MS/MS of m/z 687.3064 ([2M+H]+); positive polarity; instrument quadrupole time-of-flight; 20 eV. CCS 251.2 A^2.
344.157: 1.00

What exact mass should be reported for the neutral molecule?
343.1496
Elemental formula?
C19H19F2N3O
The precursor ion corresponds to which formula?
C38H39F4N6O2+
Interpreted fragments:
344.157 C19H20F2N3O+
